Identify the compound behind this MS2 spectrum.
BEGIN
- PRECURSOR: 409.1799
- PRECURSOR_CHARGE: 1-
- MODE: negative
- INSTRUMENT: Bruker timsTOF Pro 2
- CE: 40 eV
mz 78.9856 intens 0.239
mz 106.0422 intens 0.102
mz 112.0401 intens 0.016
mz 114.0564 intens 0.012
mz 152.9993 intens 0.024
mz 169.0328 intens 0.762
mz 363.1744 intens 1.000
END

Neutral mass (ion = [M+HCOO]-): 409.1799 - 44.9982 = 364.1817 Da.
Accurate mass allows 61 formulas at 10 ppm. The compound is C19H28N2O3S (-1.0 ppm, 7 rings plus double bonds).
Annotated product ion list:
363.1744 C19H27N2O3S-, loss of formic acid from the adduct (CH2O2)
169.0328 C8H9O2S-, loss of C12H20N2O3
78.9856 CH3O2S-, loss of C19H26N2O3
Fragment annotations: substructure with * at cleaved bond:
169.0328 *c1ccc(C)c(S(C)(=O)=O)c1
78.9856 *S(C)(=O)=O
Assigned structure Cc1ccc(C(=O)NC2CCN(C3CCCC3)CC2)cc1S(C)(=O)=O; molecular formula C19H28N2O3S.
